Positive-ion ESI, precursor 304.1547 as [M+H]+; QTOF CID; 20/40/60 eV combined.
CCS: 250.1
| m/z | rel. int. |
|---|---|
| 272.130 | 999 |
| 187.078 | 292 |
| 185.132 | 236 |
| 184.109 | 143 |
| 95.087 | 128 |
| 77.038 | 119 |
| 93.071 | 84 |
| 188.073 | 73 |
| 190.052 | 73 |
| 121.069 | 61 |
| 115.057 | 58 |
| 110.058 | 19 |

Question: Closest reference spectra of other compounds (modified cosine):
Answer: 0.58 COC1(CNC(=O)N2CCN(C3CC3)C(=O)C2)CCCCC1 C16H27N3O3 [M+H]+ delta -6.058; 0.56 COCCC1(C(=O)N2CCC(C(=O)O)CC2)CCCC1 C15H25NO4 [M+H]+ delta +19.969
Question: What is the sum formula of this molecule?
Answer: C17H21NO4
Question: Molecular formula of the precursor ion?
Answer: C17H22NO4+
Question: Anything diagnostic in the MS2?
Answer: 77.038 = phenyl
Question: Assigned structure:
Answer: COCc1cc(NC(=O)C23CCC(CC2)C3)cc(C(=O)O)c1
